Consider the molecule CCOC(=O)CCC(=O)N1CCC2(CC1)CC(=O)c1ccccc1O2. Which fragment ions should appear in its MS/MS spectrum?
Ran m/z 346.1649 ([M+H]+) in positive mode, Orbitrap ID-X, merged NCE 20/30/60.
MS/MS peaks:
**BIG PEAKS (>30%)** 300.1231
**MID-SIZE PEAKS (5-30%)** 101.0232; 121.0283; 124.0756; 129.0545; 173.0598; 180.1019; 216.0657; 272.1283; 346.1649
**SMALL PEAKS (<5%)** 55.0178; 56.0494; 73.0283; 81.0697; 152.1069; 201.0910; 218.1177; 244.0969
